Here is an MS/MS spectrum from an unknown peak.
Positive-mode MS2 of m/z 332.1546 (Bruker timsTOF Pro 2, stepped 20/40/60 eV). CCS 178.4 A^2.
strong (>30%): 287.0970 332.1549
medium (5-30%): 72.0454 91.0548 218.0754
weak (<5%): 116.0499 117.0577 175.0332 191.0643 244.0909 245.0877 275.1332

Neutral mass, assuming [M+H]+: 332.1546 - 1.0073 = 331.1473 Da.
Of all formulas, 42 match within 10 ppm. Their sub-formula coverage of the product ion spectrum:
C16H21N5OS +1.9 ppm, 100%
C14H23FN3O3P +3.7 ppm, 100%
C13H19F2N5O3 +5.2 ppm, 100%
Spectrum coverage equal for C16H21N5OS and C13H19F2N5O3. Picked C16H21N5OS, +1.9 ppm, RDBE 9.
Main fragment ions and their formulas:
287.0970 C14H15N4OS+, loss of dimethylamine or ethylamine (C2H7N)
244.0909 C13H14N3S+, loss of C3H8N2O
218.0754 C11H12N3S+, loss of C5H10N2O
175.0332 C9H7N2S+, loss of C7H15N3O
91.0548 C7H7+, loss of C9H15N5OS; benzyl/tropylium
72.0454 C3H6NO+, loss of C13H16N4S
Answer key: 4-(5-benzyl-1,3,4-thiadiazol-2-yl)-N,N-dimethylpiperazine-1-carboxamide (C16H21N5OS); SMILES CN(C)C(=O)N1CCN(c2nnc(Cc3ccccc3)s2)CC1
